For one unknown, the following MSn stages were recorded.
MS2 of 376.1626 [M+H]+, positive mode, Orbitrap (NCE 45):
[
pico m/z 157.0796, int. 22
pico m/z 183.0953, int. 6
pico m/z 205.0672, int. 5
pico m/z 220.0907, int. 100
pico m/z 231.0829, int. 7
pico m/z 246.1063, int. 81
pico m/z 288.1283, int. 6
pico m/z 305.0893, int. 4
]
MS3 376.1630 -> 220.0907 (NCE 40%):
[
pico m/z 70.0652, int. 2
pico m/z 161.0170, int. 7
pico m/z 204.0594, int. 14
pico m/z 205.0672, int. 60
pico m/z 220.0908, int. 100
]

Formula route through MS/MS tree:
C18H26N5S2+ -(C7H12N2S)-> C11H14N3S+
Candidate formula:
C18H25N5S2
Give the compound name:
MI-3
Write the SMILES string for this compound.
CC(C)c1cc2c(N3CCN(C4=NCC(C)(C)S4)CC3)ncnc2s1
